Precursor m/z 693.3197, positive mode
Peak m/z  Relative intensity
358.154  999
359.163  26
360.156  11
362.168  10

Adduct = [2M+Na]+
Formula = C17H22FN3O3
Instrument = Bruker timsTOF Pro 2
Collision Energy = 20 eV
Ccs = 250.3
